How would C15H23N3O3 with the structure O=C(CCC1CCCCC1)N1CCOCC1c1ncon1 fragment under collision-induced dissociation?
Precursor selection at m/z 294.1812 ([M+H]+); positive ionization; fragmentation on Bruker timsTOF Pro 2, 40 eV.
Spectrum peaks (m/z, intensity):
30-100%: 86.060 [C4H8NO+], 93.070 [C7H9+], 121.102 [C9H13+]
5-30%: 67.055 [C5H7+], 77.039 [C6H5+], 79.055 [C6H7+], 95.086 [C7H11+], 156.078 [C6H10N3O2+]
0-5%: 69.070 [C5H9+]
